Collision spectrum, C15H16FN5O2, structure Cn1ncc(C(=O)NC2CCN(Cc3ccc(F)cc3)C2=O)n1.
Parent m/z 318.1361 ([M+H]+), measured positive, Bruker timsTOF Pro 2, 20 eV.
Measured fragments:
- up to 5%: 190.0684 [C11H9FNO+], 110.0354 [C4H4N3O+], 96.0448 [C5H6NO+]
- 5 to 30%: 272.1304 [C14H15FN5+]
- over 30%: 318.1363 [C15H17FN5O2+], 300.1259 [C15H15FN5O+], 192.0824 [C11H11FNO+], 109.0452 [C7H6F+]
Ion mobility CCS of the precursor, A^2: 174.9
